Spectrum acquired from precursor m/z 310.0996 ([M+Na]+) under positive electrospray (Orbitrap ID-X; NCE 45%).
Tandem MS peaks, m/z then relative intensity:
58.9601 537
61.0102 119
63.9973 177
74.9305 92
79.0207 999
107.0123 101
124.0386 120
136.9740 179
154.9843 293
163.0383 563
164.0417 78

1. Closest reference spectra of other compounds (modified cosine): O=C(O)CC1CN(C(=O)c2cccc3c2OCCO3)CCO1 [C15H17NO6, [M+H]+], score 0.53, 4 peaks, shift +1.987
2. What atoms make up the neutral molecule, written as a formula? C15H17N3OS
3. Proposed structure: Cc1cc(SCC2CCCO2)nc(-c2ccccn2)n1
